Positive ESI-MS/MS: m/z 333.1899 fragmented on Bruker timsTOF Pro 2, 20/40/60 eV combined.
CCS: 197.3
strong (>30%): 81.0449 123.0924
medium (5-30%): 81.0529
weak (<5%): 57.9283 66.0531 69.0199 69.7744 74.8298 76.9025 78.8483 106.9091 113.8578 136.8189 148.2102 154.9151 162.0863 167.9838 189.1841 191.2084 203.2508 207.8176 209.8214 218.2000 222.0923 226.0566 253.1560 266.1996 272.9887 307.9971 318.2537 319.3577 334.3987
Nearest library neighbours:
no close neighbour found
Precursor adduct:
[M+H]+
Possible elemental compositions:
C15H23F3N4O (+0.7 ppm), C13H28F3N2O2P (-4.3 ppm), C14H28ClF3N2O (-4.8 ppm), C17H24N4O3 (-6.7 ppm), C9H26ClFN8O2 (-7.5 ppm); 29 CHNOPSFCl formulas within 10 ppm
Formula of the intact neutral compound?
C15H23F3N4O
Canonical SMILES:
FC(F)(F)C1CCC(NCc2cnn(C(C)C)c2)CN1C(C)=O
